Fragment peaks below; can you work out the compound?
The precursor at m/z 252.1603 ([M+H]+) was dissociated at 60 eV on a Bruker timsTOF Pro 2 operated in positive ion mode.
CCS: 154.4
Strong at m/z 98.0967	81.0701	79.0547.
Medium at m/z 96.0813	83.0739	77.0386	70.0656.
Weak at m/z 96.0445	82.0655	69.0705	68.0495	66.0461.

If [M+H]+ is correct, the neutral compound is 252.1603 - 1.0073 = 251.1530 Da.
Mass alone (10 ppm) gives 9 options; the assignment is C14H21NO3, error +3.5 ppm, RDBE 5.
Diagnostic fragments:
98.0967 C6H12N+, loss of C8H10O3
96.0813 C6H10N+, loss of C8H12O3
83.0739 C5H9N+, loss of C9H13O3
81.0701 C6H9+, loss of C8H13NO3
79.0547 C6H7+, loss of C8H15NO3
77.0386 C6H5+, loss of C8H17NO3
70.0656 C4H8N+, loss of C10H14O3
Fragment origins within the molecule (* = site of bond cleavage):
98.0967 *N1CCCC(*)(C)C1
96.0813 *N1CCCC(*)(C)C1
81.0701 *C1CC=CCC1
79.0547 *C1CC=CCC1
Taken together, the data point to CC1(C(=O)O)CCCN(C(=O)C2CC=CCC2)C1 (C14H21NO3).
Configuration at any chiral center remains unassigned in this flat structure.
